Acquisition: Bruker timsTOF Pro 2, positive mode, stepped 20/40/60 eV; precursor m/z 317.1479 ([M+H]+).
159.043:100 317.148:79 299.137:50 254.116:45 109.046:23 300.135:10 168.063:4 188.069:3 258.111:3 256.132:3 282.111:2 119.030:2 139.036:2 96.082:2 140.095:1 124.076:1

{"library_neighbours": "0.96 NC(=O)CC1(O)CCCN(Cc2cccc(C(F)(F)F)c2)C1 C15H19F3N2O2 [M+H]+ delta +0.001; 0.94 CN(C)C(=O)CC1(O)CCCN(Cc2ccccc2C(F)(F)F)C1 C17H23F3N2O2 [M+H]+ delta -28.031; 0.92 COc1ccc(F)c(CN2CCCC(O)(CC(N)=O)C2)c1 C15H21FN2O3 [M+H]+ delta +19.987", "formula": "C15H19F3N2O2", "smiles": "NC(=O)CC1(O)CCCN(Cc2ccccc2C(F)(F)F)C1", "name": "2-(3-hydroxy-1-{[2-(trifluoromethyl)phenyl]methyl}piperidin-3-yl)acetamide"}
